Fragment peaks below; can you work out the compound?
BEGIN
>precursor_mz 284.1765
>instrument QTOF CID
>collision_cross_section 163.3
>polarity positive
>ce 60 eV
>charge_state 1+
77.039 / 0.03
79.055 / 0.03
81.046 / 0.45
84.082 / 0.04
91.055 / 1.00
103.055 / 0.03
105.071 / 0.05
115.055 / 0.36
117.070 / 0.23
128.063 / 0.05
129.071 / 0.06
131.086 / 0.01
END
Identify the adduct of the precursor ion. [M+H]+
Formula, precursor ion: C17H22N3O+
Fragment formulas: 129.071 C10H9+, 117.070 C9H9+, 115.055 C9H7+, 91.055 C7H7+, 81.046 C4H5N2+
Provide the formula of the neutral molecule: C17H21N3O
Functional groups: amide; benzene ring; pyrrolidine; pyrazole
Write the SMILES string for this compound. C1CCN(C(=O)Cn2cccn2)C1CCc1ccccc1
